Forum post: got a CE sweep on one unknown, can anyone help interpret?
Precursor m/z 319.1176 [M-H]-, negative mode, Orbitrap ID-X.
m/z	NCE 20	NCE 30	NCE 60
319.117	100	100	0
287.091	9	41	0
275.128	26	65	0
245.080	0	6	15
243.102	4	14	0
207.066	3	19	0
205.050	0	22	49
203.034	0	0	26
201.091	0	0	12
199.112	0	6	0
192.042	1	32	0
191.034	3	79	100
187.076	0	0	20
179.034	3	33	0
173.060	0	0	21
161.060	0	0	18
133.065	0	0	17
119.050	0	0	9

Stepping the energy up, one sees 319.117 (C17H19O6-) lose its lead to 191.034 (C10H7O4-).
1. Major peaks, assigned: 287.091 C16H15O5-; 275.128 C16H19O4-; 245.080 C14H13O4-; 243.102 C15H15O3-; 207.066 C11H11O4-; 205.050 C11H9O4-; 201.091 C13H13O2-; 192.042 C10H8O4-
2. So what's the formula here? C17H20O6
3. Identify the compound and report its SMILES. COc1c(C)c2c(c(O)c1CC=C(C)CCC(=O)O)C(=O)OC2
4. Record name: mycophenolic acid
5. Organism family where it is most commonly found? Trichocomaceae
